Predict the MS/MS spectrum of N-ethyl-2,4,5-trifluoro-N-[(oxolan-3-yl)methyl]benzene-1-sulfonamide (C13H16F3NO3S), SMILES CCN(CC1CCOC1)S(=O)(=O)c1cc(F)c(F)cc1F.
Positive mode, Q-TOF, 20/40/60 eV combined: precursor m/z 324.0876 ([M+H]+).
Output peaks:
- > 30 %: 252.0305, 194.9729, 131.0110, 85.0651, 147.0061, 240.0305, 119.0108
- 5–30 %: 67.0546, 324.0885, 81.0138, 159.0172, 98.0972
Collision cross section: 159.2
